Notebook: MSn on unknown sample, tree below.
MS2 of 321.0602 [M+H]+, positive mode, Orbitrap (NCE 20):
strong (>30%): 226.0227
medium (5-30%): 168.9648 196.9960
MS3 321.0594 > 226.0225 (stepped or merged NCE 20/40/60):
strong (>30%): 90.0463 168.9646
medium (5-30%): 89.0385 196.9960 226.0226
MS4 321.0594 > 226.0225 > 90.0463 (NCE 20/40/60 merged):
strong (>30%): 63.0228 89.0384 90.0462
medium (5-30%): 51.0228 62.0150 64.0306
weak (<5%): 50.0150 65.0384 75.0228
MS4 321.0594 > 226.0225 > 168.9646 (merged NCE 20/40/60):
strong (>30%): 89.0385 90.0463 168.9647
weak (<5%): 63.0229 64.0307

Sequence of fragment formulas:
C15H18BrN2O+ -(C5H5NO)-> C10H13BrN+ -(C3H7BrN)-> C7H6+
C15H18BrN2O+ -(C5H5NO)-> C10H13BrN+ -(C3H7N)-> C7H6Br+
Formula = C15H17BrN2O
Smiles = CC(CNCc1ccc(Br)cc1)Oc1ccccn1
